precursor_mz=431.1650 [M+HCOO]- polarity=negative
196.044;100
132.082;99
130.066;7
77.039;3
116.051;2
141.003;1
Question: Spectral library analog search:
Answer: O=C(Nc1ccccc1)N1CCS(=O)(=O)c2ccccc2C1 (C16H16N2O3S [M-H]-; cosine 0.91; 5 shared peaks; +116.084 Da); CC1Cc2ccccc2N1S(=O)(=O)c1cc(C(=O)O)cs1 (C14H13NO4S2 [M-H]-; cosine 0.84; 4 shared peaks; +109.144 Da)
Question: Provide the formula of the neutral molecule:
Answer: C21H26N2O3S
Question: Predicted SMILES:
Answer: O=S1(=O)CCN(C(=O)NC(C)Cc2ccc(C)cc2C)Cc2ccccc21
Question: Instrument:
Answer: Bruker timsTOF Pro 2
Question: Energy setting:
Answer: 40 eV
Question: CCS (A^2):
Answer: 195.4
